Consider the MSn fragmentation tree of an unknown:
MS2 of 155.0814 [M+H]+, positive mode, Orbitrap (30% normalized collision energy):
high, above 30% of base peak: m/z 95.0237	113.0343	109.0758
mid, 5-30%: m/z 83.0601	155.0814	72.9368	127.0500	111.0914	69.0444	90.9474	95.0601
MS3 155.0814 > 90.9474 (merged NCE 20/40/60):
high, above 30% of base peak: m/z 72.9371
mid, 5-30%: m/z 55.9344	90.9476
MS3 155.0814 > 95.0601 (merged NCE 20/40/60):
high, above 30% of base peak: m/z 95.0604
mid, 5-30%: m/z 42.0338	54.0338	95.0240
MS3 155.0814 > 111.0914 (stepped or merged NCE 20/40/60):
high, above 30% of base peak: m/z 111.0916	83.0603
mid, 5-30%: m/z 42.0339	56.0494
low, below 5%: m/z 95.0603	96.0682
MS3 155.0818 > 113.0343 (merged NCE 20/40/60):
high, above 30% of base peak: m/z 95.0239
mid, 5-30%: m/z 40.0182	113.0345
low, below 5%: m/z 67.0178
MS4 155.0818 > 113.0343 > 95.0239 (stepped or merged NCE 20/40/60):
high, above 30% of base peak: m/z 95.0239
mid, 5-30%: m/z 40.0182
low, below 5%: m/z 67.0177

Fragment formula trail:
C7H11N2O2+ -(C2H4O2)-> C5H7N2+
C7H11N2O2+ -(CO2)-> C6H11N2+
C7H11N2O2+ -(C3H6)-> C4H5N2O2+ -(H2O)-> C4H3N2O+
Anyone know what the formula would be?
C7H10N2O2
Top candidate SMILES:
CC(C)n1nccc1C(=O)O
